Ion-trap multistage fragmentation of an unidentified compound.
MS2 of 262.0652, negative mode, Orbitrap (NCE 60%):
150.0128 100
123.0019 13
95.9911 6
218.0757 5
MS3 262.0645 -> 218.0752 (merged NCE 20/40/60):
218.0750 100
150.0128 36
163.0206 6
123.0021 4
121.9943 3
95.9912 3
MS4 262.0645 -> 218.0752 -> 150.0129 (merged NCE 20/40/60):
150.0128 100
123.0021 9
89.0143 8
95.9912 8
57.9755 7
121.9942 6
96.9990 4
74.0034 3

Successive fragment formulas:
C12H12N3O2S- -(CO2)-> C11H12N3S- -(C5H8)-> C6H4N3S-
Adduct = [M-H]-
Formula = C12H13N3O2S
Smiles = O=C(O)C1CCCN(c2ncnc3sccc23)C1
